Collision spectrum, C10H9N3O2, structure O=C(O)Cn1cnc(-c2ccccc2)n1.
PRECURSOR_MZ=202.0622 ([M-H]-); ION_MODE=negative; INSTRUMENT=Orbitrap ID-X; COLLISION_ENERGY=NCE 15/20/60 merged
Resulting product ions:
strong (30-100%): 158.072 [C9H8N3-] | medium (5-30%): 116.050 202.061 [C10H8N3O2-] 102.034 | weak (0-5%): 55.030 41.014 144.056 [C8H6N3-]
